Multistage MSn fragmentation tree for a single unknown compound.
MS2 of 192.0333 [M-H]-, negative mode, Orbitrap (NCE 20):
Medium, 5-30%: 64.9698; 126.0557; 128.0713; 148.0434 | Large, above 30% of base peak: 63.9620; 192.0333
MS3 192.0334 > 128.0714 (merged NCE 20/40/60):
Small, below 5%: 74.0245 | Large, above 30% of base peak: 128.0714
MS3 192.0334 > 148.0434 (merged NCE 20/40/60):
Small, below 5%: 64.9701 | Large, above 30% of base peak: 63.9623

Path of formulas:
C6H10NO4S- -(O2S)-> C6H10NO2-
C6H10NO4S- -(CO2)-> C5H10NO2S-
Q: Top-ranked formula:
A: C6H11NO4S
Q: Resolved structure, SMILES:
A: O=C(O)CN1CCCCS1(=O)=O
